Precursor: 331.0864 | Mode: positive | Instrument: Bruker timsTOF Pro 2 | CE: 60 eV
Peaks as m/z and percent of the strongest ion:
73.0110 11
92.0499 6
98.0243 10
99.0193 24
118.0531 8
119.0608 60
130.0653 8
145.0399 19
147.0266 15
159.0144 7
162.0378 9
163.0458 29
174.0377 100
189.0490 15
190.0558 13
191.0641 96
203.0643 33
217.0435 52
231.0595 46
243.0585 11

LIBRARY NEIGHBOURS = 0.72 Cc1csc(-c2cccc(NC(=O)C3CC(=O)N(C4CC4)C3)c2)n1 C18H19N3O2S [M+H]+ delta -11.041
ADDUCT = [M+H]+
NEUTRAL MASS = 330.0787
FORMULA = C15H14N4O3S
PRECURSOR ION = C15H15N4O3S+
FRAGMENTS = 231.0595 C12H11N2OS+, 217.0435 C11H9N2OS+, 203.0643 C11H11N2S+, 191.0641 C10H11N2S+, 174.0377 C10H8NS+
SMILES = Cc1csc(-c2cccc(NC(=O)CC3NC(=O)NC3=O)c2)n1
